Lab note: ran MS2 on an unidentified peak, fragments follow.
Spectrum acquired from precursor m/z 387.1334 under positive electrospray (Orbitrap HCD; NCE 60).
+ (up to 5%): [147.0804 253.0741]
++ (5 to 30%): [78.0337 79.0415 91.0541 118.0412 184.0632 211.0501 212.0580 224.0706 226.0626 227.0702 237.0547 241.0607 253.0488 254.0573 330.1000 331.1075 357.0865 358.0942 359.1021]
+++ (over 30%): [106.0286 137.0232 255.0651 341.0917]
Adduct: [M+H]+
Neutral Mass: 386.1267
Precursor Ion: C23H19N2O4+
Neutral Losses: C2H6O (ethanol) to 341.0917
Formula: C23H18N2O4
Class: Flavonoids
Smiles: N(C(=O)c1ccncc1)c1ccc2c(=O)cc(-c3ccccc3OCC)oc2c1
